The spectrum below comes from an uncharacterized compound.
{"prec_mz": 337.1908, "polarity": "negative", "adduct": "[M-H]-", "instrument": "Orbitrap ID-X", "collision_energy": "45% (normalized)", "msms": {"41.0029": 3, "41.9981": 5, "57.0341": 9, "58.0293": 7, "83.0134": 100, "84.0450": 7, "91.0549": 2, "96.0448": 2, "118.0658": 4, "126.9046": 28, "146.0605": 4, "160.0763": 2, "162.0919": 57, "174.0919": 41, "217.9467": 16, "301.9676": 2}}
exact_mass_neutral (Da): 338.1994
Formula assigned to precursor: C21H25N2O2-
Assign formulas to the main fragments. 174.0919 C11H12NO-; 162.0919 C10H12NO-; 57.0341 C3H5O-
What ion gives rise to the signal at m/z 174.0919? C11H12NO-
Mass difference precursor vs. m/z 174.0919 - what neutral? C10H13NO
What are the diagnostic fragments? 41.9981 = cyanate
What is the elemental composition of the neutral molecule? C21H26N2O2
Compute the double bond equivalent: 10
Detected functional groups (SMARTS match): amide, benzene ring
Predicted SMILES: CC(NC(=O)CCCC(=O)NC(C)c1ccccc1)c1ccccc1
